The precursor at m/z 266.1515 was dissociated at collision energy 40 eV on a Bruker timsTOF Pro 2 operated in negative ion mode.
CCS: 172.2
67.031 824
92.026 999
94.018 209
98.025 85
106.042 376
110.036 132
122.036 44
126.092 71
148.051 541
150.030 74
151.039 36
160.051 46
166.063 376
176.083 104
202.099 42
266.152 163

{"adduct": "[M-H]-", "candidate_formulas": "C13H21N3O3 (+1.8 ppm), C12H26ClNO3 (-5.0 ppm), C11H18FN7 (-7.5 ppm), C13H21F4N (-8.4 ppm), C13H24ClF2N (+8.4 ppm); 10 CHNOPSFCl formulas within 10 ppm", "formula": "C13H21N3O3", "precursor_ion": "C13H20N3O3-", "fragments": "176.083 C9H10N3O-, 166.063 C7H8N3O2-, 148.051 C7H6N3O-, 110.036 C4H4N3O-, 106.042 C5H4N3-, 94.018 C4H2N2O-, 92.026 C4H2N3-, 67.031 C3H3N2-", "groups": "amide; alcohol; pyrazole", "smiles": "CCOC1CC(O)(CNC(=O)c2cn[nH]c2)C1(C)C", "name": "N-[(3-ethoxy-1-hydroxy-2,2-dimethylcyclobutyl)methyl]-1H-pyrazole-4-carboxamide"}
